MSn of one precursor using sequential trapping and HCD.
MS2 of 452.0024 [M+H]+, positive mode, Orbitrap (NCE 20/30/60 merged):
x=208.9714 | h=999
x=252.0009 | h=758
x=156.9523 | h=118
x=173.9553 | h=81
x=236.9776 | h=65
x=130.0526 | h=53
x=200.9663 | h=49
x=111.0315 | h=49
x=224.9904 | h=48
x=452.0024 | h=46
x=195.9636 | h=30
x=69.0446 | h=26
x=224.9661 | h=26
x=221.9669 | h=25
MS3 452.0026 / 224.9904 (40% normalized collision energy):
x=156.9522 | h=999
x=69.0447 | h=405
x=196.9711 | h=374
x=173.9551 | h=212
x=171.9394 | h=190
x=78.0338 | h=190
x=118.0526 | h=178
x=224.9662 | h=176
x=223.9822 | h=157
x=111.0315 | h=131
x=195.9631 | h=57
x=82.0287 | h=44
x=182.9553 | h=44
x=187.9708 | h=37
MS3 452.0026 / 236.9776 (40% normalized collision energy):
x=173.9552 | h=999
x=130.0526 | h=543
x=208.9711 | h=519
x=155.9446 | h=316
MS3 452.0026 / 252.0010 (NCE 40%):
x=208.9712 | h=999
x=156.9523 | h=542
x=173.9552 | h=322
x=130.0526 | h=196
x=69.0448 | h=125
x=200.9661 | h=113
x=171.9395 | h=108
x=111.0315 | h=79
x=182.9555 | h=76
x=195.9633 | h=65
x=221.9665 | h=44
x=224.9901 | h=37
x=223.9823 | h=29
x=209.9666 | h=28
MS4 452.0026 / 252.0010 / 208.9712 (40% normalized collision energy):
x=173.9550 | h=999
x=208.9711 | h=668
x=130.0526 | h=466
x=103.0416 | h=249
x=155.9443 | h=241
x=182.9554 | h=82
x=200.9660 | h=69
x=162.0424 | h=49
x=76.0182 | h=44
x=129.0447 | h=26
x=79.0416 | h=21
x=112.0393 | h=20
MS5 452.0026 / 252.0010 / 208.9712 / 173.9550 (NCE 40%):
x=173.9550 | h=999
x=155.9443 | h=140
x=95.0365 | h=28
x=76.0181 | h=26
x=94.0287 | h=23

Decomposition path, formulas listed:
C16H15BrN5O4S+, minus C8H9NO4S gives C8H6BrN4+
1. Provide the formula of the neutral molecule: C16H14BrN5O4S
2. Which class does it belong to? Benzenoids > Benzene and substituted derivatives > Benzenesulfonamides
3. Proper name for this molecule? PIK-75
4. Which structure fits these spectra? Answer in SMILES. Cc1ccc([N+](=O)[O-])cc1S(=O)(=O)N(C)N=Cc1cnc2ccc(Br)cn12
